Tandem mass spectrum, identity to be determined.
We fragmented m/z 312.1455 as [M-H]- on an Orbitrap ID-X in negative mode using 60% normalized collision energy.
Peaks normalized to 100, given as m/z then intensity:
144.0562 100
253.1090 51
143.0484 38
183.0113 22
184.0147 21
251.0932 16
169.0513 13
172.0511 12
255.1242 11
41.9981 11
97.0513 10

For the [M-H]- case the neutral comes to 312.1455 + 1.0073 = 313.1528 Da.
Mass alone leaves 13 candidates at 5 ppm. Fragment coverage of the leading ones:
C11H19F4N5O +0.6 ppm, 45%
C11H20ClN9 -0.8 ppm, 78%
C16H19N5O2 -3.5 ppm, 93%
C14H18F3N5 +4.3 ppm, 49%
C8H21ClFN9O -4.4 ppm, 43%
Second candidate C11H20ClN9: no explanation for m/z 41.9981. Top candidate C16H19N5O2: CNO-.
Consensus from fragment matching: C16H19N5O2 (-3.5 ppm error, RDBE 10).
Fragment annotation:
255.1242 C14H15N4O-, loss of C2H3NO
253.1090 C14H13N4O-, loss of C2H5NO
251.0932 C14H11N4O-, loss of C2H7NO
172.0511 C9H6N3O-, loss of C7H12N2O
169.0513 C9H5N4-, loss of C7H13NO2
144.0562 C8H6N3-, loss of C8H12N2O2
143.0484 C8H5N3-, loss of C8H13N2O2
41.9981 CNO-, loss of C15H18N4O; cyanate
Assigned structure CNC(=O)C1CCCCN1C(=O)c1cccc(-c2ncn[nH]2)c1; molecular formula C16H19N5O2.
